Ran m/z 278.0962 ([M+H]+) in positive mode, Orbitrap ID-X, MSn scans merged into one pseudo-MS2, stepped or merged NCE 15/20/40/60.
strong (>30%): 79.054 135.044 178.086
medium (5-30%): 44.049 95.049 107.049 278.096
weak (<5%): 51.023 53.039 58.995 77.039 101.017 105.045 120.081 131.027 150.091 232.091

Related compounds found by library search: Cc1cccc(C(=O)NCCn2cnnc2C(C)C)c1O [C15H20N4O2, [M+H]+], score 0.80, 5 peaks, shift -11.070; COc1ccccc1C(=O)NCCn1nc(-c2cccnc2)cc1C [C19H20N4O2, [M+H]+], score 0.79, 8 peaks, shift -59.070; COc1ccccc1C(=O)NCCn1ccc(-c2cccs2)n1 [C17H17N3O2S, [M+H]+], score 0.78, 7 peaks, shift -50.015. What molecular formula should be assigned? C13H15N3O2S. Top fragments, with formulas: 178.086 C10H12NO2+, 135.044 C8H7O2+, 79.054 C6H7+. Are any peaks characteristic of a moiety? 77.039 = phenyl. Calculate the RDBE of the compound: 8. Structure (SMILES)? Cc1nnc(CN(C)C(C(=O)O)c2ccccc2)s1. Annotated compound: 2-{methyl[(5-methyl-1,3,4-thiadiazol-2-yl)methyl]amino}-2-phenylacetic acid.
